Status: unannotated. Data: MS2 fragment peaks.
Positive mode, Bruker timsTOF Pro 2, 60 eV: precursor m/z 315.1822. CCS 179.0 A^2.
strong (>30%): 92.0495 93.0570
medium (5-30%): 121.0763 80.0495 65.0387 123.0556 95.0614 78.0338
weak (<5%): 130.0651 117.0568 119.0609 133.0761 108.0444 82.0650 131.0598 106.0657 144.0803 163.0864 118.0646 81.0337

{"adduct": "[M+H]+", "formula": "C17H22N4O2", "rdbe": "9", "smiles": "COC1(c2nc(C3CC3)no2)CCN(Cc2ccccn2)CC1"}
